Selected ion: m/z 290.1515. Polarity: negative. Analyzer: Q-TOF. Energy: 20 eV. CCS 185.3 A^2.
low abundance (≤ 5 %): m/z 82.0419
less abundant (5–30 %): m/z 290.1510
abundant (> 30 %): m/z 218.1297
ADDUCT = [M-H]-
CANDIDATE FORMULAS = C15H21N3O3 (+1.7 ppm), C13H26NO4P (-4.0 ppm), C15H21F4N (-7.7 ppm), C12H25N3O3S (-9.9 ppm); 14 CHNOPSFCl formulas within 10 ppm
FORMULA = C15H21N3O3
SMILES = CC1CC2CC2CC1C(=O)Nc1ccn(CCC(=O)O)n1
